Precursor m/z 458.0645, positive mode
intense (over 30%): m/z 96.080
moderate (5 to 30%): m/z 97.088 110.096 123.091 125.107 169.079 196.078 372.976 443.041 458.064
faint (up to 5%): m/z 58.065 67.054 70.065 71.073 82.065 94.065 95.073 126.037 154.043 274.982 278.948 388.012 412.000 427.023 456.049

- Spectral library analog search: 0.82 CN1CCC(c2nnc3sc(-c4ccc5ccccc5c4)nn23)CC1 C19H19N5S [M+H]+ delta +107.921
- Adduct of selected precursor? [M+H]+
- What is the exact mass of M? 457.0572
- Write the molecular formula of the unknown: C20H20BrN5OS
- Which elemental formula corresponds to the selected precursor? C20H21BrN5OS+
- Peak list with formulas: 443.041 C19H18BrN5OS+, 97.088 C6H11N+, 96.080 C6H10N+
- NEUTRAL_LOSSES: CH3 (a methyl radical) to 443.041
- Proposed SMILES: n1nc2sc(-c3cc4ccccc4c(Br)c3OC)nn2c1C1CCN(C)CC1
- Which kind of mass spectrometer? Orbitrap ID-X
- CE: NCE 45%
